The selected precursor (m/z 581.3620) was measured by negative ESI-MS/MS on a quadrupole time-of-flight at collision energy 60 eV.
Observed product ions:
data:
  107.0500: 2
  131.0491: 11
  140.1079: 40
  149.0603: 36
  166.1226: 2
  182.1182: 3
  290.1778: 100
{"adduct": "[2M-H]-", "formula": "C17H25NO3", "smiles": "C1CCCC(C(=O)NC(CO)Cc2ccc(O)cc2)CC1"}
